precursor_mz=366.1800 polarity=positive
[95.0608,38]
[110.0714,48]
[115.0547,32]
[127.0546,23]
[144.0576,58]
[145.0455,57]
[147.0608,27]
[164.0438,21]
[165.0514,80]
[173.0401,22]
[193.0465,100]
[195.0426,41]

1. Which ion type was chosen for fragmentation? [M+H]+
2. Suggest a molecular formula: C19H22F3N3O
3. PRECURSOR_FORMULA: C19H23F3N3O+
4. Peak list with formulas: 195.0426 C11H6F3+; 193.0465 C11H7F2O+; 165.0514 C10H7F2+; 147.0608 C10H8F+; 127.0546 C10H7+; 115.0547 C9H7+; 110.0714 C5H8N3+; 95.0608 C5H7N2+
5. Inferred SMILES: c1cccc(C2CC2C(=O)Nc2c(C)nn(C(C)C)c2C)c1C(F)(F)F
6. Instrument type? Bruker timsTOF Pro 2
7. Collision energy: 60 eV
8. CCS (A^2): 186.4
